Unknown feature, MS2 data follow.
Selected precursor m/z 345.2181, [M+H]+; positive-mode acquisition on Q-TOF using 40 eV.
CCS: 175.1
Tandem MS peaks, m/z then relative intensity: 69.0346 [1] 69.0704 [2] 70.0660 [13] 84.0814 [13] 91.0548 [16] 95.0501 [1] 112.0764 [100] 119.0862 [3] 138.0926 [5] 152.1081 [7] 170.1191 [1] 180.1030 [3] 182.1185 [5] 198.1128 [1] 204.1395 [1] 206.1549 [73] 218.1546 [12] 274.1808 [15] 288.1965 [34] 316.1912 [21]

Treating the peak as [M+H]+ leaves a neutral of 345.2181 - 1.0073 = 344.2108 Da.
For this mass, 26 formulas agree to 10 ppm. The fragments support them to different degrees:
C13H28N8OS +0.4 ppm, 100%
C20H28N2O3 +2.4 ppm, 100%
C14H29N6O2P +5.4 ppm, 100%
C13H25FN8O2 +6.9 ppm, 100%
Result: C20H28N2O3 (+2.4 ppm, RDBE 8). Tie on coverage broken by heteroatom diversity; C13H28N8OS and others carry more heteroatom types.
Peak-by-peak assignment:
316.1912 C19H26NO3+, loss of CH3N
288.1965 C18H26NO2+, loss of C2H3NO
274.1808 C17H24NO2+, loss of C3H5NO
218.1546 C14H20NO+, loss of C6H9NO2
206.1549 C13H20NO+, loss of C7H9NO2
112.0764 C6H10NO+, loss of C14H19NO2
91.0548 C7H7+, loss of C13H22N2O3; benzyl/tropylium
84.0814 C5H10N+, loss of C15H19NO3; tetrahydropyridinium (piperidine type)
70.0660 C4H8N+, loss of C16H21NO3; pyrrolinium (proline/pyrrolidine immonium)
Annotated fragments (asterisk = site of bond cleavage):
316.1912 *C(=O)CCC(*)(C)C(=O)N1CCC(OCCCc2ccccc2)C1
206.1549 *N1CCC(OCCCc2ccccc2)C1
112.0764 *C1(C)CCC(=O)NC1
91.0548 *Cc1ccccc1
The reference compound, CC1(C(=O)N2CCC(OCCCc3ccccc3)C2)CCC(=O)NC1, has the formula C20H28N2O3.
